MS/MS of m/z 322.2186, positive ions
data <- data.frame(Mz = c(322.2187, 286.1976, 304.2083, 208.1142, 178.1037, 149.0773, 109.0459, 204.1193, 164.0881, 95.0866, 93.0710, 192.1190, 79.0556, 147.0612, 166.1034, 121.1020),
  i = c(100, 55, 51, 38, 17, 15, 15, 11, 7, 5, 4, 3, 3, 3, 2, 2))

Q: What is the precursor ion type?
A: [M+H]+
Q: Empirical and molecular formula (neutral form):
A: C19H28FNO2
Q: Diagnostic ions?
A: 109.0459 = fluorobenzyl
Q: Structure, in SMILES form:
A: OC(CN1CCC(c2ccccc2F)C1)CC1(O)CCCCC1
Q: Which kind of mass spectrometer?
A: Bruker timsTOF Pro 2
Q: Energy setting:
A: 20/40/60 eV combined
Q: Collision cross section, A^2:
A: 182.7
